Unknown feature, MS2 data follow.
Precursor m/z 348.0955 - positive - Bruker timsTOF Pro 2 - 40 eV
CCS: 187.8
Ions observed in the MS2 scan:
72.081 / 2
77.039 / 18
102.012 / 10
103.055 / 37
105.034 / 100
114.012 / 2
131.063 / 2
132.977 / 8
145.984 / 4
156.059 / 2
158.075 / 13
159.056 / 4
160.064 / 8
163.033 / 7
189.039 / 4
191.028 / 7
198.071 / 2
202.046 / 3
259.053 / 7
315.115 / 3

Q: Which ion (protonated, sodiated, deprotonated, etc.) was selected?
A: [M+H]+
Q: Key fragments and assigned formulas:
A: 158.075 C6H12N3S+, 102.012 C2H4N3S+, 77.039 C6H5+
Q: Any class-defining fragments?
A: 77.039 = phenyl
Q: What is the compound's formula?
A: C15H17N5OS2
Q: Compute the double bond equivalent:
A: 10
Q: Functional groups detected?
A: aniline nitrogen; thioether; benzene ring
Q: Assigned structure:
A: CC(C)CNc1nnc(SCc2nnc(-c3ccccc3)o2)s1
Q: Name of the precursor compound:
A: N-(2-methylpropyl)-5-{[(5-phenyl-1,3,4-oxadiazol-2-yl)methyl]sulfanyl}-1,3,4-thiadiazol-2-amine
